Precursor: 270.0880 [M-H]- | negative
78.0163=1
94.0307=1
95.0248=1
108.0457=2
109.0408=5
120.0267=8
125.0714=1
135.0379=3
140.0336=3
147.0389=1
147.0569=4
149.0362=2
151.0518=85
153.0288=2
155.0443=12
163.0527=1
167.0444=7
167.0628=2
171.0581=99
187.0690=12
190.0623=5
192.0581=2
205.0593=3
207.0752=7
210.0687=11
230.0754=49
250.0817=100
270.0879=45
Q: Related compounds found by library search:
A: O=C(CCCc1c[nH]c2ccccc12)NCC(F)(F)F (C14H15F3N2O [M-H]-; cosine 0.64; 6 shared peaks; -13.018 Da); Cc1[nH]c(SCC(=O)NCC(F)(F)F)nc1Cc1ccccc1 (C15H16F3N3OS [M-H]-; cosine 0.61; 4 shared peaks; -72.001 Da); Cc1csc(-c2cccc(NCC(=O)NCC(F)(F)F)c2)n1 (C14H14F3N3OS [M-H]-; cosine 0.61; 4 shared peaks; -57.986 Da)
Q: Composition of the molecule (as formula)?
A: C9H13F4N3O2
Q: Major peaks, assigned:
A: 250.0817 C9H11F3N3O2-, 230.0754 C9H10F2N3O2-, 210.0687 C9H9FN3O2-, 187.0690 C8H9F2N2O-, 171.0581 C7H8FN2O2-, 155.0443 C4H6F3N2O-, 151.0518 C7H7N2O2-, 120.0267 C4H4F2NO-
Q: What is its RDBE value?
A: 3
Q: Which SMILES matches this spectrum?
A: NC(=O)C1CC(F)CN1CC(=O)NCC(F)(F)F
Q: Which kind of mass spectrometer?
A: Bruker timsTOF Pro 2
Q: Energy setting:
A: 20 eV
